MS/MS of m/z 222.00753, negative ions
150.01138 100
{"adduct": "[M-H]-", "formula": "C9H6ClN3O2", "smiles": "O=C(O)c1cnnn1-c1ccccc1Cl", "instrument": "Orbitrap ID-X", "collision_energy": "NCE 20%"}
